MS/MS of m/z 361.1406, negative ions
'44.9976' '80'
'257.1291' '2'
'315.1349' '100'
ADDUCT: [M+HCOO]-
NEUTRAL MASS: 316.1423
FORMULA: C17H20N2O4
FRAGMENTS: 315.1349 C17H19N2O4-
SMILES: Cc1ccccc1OCC(=O)NCCCNC(=O)c1ccco1
INSTRUMENT: Orbitrap ID-X
COLLISION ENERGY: NCE 15
